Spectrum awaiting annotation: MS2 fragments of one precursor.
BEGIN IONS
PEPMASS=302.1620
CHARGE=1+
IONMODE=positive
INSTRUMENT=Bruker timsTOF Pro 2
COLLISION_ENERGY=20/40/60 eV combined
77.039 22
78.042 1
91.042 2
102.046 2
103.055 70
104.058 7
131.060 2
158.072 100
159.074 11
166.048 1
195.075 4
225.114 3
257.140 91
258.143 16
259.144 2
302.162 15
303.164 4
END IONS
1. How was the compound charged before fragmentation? [M+H]+
2. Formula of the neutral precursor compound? C15H19N5O2
3. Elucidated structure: COC1CC(C(N)=O)N(Cc2cnn(-c3ccccc3)n2)C1
4. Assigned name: (2S,4S)-4-methoxy-1-[(2-phenyl-2H-1,2,3-triazol-4-yl)methyl]pyrrolidine-2-carboxamide
